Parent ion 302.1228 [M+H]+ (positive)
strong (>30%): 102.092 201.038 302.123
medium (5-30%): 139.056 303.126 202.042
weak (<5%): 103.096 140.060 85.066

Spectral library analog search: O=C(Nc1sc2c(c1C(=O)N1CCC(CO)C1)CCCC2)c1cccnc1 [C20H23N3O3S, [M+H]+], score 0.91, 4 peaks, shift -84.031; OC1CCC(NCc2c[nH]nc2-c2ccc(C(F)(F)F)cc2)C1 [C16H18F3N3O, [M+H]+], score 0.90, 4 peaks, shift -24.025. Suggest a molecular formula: C14H20FNO3S. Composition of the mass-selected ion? C14H21FNO3S+. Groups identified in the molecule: amide; sulfone; benzene ring; aryl fluoride. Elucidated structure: CCCCC(=O)NC(C)c1ccc(S(C)(=O)=O)c(F)c1. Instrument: Bruker timsTOF Pro 2. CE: 20 eV. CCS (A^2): 177.9.
